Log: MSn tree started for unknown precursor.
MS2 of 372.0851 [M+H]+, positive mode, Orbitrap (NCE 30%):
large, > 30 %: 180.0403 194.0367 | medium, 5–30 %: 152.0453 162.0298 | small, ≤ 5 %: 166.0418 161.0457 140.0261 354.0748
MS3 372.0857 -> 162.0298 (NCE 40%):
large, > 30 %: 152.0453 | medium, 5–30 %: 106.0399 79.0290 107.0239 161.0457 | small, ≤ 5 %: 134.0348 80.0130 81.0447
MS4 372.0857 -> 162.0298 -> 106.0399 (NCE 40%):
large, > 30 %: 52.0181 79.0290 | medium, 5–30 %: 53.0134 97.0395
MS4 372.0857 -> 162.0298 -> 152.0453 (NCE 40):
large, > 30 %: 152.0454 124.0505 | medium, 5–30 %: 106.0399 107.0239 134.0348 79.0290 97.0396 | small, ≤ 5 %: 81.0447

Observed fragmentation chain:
C17H15ClN5O3+ -(C10H11ClN2O)-> C7H4N3O2+ -(C2O2)-> C5H4N3+
Formula	C17H14ClN5O3
Smiles	O=C(NC1CCN(c2cccc(Cl)c2)C1=O)c1ccc2[nH]c(=O)[nH]c2n1
